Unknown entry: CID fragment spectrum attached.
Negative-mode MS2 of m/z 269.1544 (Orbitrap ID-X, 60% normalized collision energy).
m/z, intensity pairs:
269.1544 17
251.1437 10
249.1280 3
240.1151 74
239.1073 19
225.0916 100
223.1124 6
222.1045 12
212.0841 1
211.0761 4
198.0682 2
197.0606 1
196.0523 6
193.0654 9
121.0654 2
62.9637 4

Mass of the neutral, [M-H]- basis: 269.1544 + 1.0073 = 270.1617 Da
5 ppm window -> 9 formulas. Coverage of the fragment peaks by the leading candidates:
C8H20F2N6O2 +0.4 ppm, 89%
C18H22O2 -1.1 ppm, 94%
C9H24FN4O2P -1.5 ppm, 96%
C10H24ClFN4O -2.2 ppm, 91%
Tie-break: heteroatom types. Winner C18H22O2 (-1.1 ppm, RDBE 8); runner-up C9H24FN4O2P needs more element kinds.
Identify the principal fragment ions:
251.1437 C18H19O-, loss of water (H2O)
240.1151 C16H16O2-, loss of C2H5
239.1073 C16H15O2-, loss of C2H6
225.0916 C15H13O2-, loss of C3H8
222.1045 C16H14O-, loss of C2H7O
So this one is Tetrahydromagnolol, C18H22O2, with SMILES CCCc1ccc(O)c(-c2cc(CCC)ccc2O)c1.
